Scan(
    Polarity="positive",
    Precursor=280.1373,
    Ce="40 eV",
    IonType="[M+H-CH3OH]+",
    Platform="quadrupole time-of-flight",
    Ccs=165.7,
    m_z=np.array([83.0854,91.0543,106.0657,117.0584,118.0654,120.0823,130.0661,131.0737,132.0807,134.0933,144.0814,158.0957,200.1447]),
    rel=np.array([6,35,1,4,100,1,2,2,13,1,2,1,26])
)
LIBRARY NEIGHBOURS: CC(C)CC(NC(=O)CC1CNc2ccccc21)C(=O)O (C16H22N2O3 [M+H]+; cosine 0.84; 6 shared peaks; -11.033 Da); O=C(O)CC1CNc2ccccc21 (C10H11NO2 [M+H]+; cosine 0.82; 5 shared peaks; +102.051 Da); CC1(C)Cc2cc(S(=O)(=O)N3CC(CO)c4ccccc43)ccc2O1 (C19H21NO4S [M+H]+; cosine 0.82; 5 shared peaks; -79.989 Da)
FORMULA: C16H25NO3S
DIAGNOSTIC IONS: 91.0543 = benzyl/tropylium
SMILES: COC(CNc1ccccc1CS(C)(=O)=O)C1CCCC1
